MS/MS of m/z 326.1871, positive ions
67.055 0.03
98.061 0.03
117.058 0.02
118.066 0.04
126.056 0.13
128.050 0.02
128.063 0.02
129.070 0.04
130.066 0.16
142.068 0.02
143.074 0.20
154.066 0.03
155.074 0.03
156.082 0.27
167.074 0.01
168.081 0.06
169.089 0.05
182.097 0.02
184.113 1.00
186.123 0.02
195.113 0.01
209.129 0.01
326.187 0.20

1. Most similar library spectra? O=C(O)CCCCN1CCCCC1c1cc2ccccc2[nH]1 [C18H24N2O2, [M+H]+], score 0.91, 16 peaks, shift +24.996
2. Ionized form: [M+H]+
3. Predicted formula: C19H23N3O2
4. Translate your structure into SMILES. O=C1CCC(=O)N1CCN1CCCCC1c1cc2ccccc2[nH]1
5. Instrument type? Bruker timsTOF Pro 2
6. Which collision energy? 20/40/60 eV combined
7. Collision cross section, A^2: 172.2
